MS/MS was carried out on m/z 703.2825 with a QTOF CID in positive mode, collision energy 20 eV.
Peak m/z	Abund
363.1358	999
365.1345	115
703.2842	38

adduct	[2M+Na]+
neutral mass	340.1457
formula	C16H24N2O4S
rdbe	6
